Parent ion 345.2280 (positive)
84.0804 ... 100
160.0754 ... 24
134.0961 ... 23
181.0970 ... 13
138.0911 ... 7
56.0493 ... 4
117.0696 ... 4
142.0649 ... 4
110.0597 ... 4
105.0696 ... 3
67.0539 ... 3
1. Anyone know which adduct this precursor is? [M+H]+
2. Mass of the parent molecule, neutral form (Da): 344.2212
3. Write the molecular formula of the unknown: C19H28N4O2
4. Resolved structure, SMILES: CNC1CCCN(C(=O)CCNC(=O)N2CCc3ccccc3C2)C1
5. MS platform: Orbitrap ID-X
6. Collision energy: 60% (normalized)
